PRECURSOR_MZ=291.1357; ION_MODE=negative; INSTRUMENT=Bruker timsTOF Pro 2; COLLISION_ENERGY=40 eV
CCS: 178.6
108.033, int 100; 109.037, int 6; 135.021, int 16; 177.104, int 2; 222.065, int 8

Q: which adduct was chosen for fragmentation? [M-H]-. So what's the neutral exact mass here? 292.1423. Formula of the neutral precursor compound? C15H20N2O4. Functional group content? amide; alcohol; pyridine. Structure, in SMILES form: O=C(Nc1ccc(OC2CCCC2)nc1)C1(O)CCOC1.
